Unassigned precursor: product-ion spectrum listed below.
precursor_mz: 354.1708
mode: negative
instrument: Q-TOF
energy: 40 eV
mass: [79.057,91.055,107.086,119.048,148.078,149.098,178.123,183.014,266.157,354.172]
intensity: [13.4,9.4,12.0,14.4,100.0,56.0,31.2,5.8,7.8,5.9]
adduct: [M-H]-
neutral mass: 355.1784
formula: C21H25NO4
groups: carboxylic acid, amide, benzene ring, furan
smiles: Cc1ccc(C2CCCCCN2C(=O)CCc2ccc(C(=O)O)cc2)o1
